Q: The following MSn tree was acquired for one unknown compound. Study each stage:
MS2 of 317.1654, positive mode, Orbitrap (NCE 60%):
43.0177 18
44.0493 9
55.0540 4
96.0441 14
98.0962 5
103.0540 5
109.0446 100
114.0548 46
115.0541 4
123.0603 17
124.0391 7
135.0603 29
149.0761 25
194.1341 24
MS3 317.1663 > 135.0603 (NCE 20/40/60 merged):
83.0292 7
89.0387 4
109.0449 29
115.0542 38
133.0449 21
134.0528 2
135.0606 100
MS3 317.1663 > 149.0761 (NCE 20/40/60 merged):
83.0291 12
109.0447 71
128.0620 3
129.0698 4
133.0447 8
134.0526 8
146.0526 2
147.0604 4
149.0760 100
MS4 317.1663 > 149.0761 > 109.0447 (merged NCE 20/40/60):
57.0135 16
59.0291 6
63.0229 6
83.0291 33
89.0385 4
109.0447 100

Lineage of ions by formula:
C18H22FN2O2+ -(C9H14N2O2)-> C9H8F+
C18H22FN2O2+ -(C8H12N2O2)-> C10H10F+ -(C3H4)-> C7H6F+
adduct	[M+H]+
formula	C18H21FN2O2
smiles	c1cc(F)ccc1C1CCCN(C(=O)Cc2cc(C)on2)CC1
